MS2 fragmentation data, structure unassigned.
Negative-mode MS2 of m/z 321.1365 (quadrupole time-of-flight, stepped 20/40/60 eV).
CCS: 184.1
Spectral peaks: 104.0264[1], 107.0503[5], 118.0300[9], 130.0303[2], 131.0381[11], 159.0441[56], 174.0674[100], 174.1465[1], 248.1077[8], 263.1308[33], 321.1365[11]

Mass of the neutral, [M-H]- basis: 321.1365 + 1.0073 = 322.1438 Da
38 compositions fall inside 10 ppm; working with C18H18N4O2 (+2.5 ppm; RDBE 12).
Here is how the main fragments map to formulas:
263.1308 C16H15N4-, loss of C2H2O2
174.0674 C9H8N3O-, loss of C9H9NO
118.0300 C7H4NO-, loss of C11H13N3O
107.0503 C7H7O-, loss of C11H10N4O
Bond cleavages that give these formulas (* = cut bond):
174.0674 *Oc1ccc(-c2ncnn2C)cc1
118.0300 *C(=O)Nc1cccc(*)c1
107.0503 *COc1ccc(*)cc1
Answer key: 2-[4-(1-methyl-1H-1,2,4-triazol-5-yl)phenoxy]-N-(3-methylphenyl)acetamide (C18H18N4O2); SMILES Cc1cccc(NC(=O)COc2ccc(-c3ncnn3C)cc2)c1
